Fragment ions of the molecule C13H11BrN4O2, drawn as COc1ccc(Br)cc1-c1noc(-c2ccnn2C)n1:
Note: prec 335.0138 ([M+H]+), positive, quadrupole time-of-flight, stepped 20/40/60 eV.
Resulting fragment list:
81.046; 0.09
82.053; 0.02
109.040; 1.00
181.948; 0.03
197.956; 0.03
237.939; 0.11
252.961; 0.12
277.993; 0.08
335.014; 0.78
